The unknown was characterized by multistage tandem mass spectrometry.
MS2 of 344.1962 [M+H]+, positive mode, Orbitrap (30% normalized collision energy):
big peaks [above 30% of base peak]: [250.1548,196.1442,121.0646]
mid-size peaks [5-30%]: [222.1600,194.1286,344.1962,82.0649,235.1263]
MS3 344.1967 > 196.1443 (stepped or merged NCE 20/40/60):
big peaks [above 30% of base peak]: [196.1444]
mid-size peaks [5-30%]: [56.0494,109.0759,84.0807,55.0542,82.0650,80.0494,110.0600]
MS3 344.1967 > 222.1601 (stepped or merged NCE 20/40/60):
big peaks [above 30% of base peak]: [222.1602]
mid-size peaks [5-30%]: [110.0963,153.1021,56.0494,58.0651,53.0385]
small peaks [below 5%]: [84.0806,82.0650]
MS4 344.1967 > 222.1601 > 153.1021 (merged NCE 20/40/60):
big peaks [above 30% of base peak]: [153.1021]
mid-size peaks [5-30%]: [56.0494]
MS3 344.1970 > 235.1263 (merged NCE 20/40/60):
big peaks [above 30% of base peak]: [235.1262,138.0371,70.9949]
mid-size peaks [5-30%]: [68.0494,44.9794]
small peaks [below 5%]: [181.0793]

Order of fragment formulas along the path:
C19H26N3O3+ -(C9H8O2)-> C10H18N3O+
C19H26N3O3+ -(C7H6O2)-> C12H20N3O+ -(C4H7N)-> C8H13N2O+
{"formula": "C19H25N3O3", "smiles": "CC(Oc1ccccc1)C(=O)N1CCC(c2nnc(C(C)C)o2)CC1"}
